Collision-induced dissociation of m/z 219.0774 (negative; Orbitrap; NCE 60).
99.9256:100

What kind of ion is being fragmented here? [M-H]-
Neutral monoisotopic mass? 220.0848
From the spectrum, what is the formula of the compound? C11H12N2O3
Precursor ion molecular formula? C11H11N2O3-
